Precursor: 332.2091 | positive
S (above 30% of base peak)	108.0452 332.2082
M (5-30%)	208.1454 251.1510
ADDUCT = [M+H-H2O]+
NEUTRAL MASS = 349.2114
FORMULA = C17H27N5O3
SMILES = O=C(NC1CCCCC1Cc1nn(C)c(=O)n1C)C1CN(C(C)=O)C1
INSTRUMENT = Bruker timsTOF Pro 2
COLLISION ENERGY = 20 eV
CCS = 183.6
